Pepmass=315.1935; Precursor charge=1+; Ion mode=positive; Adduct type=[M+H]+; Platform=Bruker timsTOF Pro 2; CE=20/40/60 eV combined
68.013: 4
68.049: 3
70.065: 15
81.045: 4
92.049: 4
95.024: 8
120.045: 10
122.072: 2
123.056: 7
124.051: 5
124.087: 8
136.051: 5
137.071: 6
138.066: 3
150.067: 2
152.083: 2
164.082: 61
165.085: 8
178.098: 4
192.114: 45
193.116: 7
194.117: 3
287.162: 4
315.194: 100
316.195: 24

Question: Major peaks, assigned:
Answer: 192.114 C10H14N3O+; 164.082 C8H10N3O+; 70.065 C4H8N+
Question: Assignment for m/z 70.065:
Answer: C4H8N+
Question: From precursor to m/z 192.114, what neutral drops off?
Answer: C6H9N3
Question: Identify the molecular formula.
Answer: C16H22N6O
Question: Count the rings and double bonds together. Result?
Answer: 9
Question: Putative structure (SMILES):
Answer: CCOc1cc(N2CCC(N(C)Cc3ncccn3)C2)ncn1
Question: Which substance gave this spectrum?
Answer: 1-(6-ethoxypyrimidin-4-yl)-N-methyl-N-[(pyrimidin-2-yl)methyl]pyrrolidin-3-amine
